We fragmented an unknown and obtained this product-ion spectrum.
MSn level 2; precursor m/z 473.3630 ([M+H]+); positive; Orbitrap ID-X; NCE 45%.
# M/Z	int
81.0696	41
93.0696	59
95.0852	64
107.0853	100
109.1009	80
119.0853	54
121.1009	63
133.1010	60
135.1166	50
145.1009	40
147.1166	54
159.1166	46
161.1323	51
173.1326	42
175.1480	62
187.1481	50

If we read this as [M+H]+, the neutral should be 473.3630 - 1.0073 = 472.3557 Da.
18 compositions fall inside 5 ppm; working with C30H48O4 (+1.0 ppm; RDBE 7).
Which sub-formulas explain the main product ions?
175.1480 C13H19+, loss of C17H30O4
121.1009 C9H13+, loss of C21H36O4
109.1009 C8H13+, loss of C22H36O4
107.0853 C8H11+, loss of C22H38O4
95.0852 C7H11+, loss of C23H38O4
Which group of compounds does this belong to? Cucurbitacins
Taken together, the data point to CC(C(O)C=CC(C)(C)O)C1CCC2(C)C3C(=O)C=C4C(CCC(O)C4(C)C)C3(C)CCC12C (C30H48O4).
Isomers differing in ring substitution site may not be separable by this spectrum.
